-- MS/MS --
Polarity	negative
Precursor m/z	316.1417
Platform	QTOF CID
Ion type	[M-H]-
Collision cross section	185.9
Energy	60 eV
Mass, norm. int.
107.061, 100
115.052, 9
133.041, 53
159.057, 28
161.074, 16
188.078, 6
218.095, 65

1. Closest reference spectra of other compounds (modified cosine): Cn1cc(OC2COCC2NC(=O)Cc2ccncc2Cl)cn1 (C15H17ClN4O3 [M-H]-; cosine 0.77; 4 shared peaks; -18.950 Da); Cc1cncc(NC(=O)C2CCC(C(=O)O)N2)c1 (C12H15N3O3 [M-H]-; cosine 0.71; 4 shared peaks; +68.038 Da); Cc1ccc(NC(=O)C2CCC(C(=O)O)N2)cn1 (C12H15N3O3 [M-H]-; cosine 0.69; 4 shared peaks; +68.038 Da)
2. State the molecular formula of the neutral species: C15H19N5O3
3. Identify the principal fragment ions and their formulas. 218.095 C11H12N3O2-, 161.074 C9H9N2O-, 159.057 C9H7N2O-, 133.041 C7H5N2O-, 107.061 C6H7N2-
4. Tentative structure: Cn1cc(OC2COCC2NC(=O)c2c[nH]nc2C2CC2)cn1
